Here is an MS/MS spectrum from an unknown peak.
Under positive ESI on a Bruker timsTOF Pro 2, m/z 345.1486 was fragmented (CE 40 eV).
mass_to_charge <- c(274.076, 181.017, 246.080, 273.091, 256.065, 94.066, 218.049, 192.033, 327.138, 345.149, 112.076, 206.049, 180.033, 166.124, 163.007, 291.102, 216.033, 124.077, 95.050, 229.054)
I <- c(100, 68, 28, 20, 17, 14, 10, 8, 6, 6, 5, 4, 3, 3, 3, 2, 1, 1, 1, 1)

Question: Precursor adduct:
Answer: [M+H]+
Question: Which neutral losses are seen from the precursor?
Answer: H2O (water) to 327.138
Question: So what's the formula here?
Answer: C18H21ClN4O
Question: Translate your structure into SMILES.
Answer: O=C(NCC1CC1)C1CCCN(c2ccc3cc(Cl)cnc3n2)C1
